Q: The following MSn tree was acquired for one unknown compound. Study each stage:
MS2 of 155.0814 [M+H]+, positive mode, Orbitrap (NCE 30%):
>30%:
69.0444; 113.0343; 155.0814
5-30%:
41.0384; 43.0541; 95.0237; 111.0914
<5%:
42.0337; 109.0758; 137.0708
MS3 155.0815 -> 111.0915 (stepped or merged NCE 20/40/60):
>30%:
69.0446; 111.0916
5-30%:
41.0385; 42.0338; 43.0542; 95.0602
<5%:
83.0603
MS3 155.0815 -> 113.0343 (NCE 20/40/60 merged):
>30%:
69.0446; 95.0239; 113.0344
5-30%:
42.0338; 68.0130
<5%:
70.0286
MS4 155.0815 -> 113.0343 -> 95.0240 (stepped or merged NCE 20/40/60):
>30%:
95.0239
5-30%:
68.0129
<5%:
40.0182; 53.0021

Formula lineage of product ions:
C7H11N2O2+ -(CO2)-> C6H11N2+
C7H11N2O2+ -(C3H6)-> C4H5N2O2+ -(H2O)-> C4H3N2O+
Which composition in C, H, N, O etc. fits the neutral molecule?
C7H10N2O2
Annotated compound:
3-Isopropylpyrazole-4-carboxylic acid
Deduced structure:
CC(C)c1[nH]ncc1C(=O)O
